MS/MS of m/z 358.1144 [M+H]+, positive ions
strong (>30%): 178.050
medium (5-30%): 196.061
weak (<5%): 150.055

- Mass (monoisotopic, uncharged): 357.1060
- Anyone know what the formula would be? C15H19NO9
- Fragment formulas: 196.061 C9H10NO4+; 178.050 C9H8NO3+; 150.055 C8H8NO2+
- What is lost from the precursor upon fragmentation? C6H10O5 (an anhydrohexose) to 196.061, C6H12O6 (a hexose) to 178.050
- functional_groups: lactam; alcohol; methoxy; glycoside; benzene ring
- Structure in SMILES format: c12ccc(OC)cc1OC(OC1OC(CO)C(O)C(O)C1O)C(=O)N2
- Name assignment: (2S,3R,4S,5S,6R)-2-[[(2R)-3-hydroxy-7-methoxy-2H-1,4-benzoxazin-2-yl]oxy]-6-(hydroxymethyl)oxane-3,4,5-triol
- Most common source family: Poaceae
- Which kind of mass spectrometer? Orbitrap ID-X
- Energy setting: NCE 20%
